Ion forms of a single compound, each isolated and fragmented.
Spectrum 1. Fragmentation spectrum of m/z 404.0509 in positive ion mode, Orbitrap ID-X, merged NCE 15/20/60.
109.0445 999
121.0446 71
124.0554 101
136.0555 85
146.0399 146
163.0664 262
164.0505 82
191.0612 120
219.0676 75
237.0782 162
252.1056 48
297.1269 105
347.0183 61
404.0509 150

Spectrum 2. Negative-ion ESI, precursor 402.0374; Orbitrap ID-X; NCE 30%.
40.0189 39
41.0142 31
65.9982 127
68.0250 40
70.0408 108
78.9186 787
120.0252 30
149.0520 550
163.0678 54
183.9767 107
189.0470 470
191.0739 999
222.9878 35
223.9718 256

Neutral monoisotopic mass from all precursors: 403.0436 from 404.0509 as [M+H]+; 403.0447 from 402.0374 as [M-H]-.
FORMULA: C17H15BrFN5O
FRAGMENTS: from the [M-H]- precursor, 191.0739 C9H8FN4-; 189.0470 C10H6FN2O-; 183.9767 C7H7BrN-; 78.9186 Br-; 68.0250 C2H2N3-
SMILES: Cc1ccc(NC(=O)c2nnn(Cc3ccc(F)cc3)c2N)c(Br)c1
